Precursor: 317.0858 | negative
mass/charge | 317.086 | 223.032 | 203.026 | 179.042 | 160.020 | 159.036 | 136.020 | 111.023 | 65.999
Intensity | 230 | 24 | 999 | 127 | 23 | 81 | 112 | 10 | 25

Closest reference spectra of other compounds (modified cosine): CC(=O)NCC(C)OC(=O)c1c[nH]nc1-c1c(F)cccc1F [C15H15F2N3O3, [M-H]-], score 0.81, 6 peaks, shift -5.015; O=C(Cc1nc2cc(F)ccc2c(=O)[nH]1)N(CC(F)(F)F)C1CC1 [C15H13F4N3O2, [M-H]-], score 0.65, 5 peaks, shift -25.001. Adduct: [M-H]-. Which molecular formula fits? C15H12F2N4O2. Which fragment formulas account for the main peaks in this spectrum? 203.026 C10H4FN2O2-, 179.042 C9H5F2N2-, 159.036 C9H4FN2-. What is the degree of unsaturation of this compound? 11. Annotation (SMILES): O=C(OCCc1cn[nH]c1)c1c[nH]nc1-c1c(F)cccc1F. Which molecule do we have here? 2-(1H-pyrazol-4-yl)ethyl 3-(2,6-difluorophenyl)-1H-pyrazole-4-carboxylate. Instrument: Bruker timsTOF Pro 2. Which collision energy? stepped 20/40/60 eV. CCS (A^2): 169.0.
